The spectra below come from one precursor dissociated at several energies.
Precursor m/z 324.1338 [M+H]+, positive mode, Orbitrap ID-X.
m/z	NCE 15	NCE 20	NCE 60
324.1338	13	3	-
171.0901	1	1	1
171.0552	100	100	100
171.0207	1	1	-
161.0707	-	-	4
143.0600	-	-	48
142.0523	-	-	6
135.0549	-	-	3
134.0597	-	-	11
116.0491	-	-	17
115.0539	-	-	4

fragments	171.0552 C10H7N2O+, 143.0600 C9H7N2+, 134.0597 C8H8NO+, 116.0491 C8H6N+
formula	C18H17N3O3
smiles	COc1ccc(NC(=O)c2ccc(-n3cccn3)cc2)c(OC)c1
